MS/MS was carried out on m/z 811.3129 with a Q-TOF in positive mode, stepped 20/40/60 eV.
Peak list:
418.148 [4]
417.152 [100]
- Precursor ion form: [2M+Na]+
- Best-fit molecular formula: C19H21F3N4O2
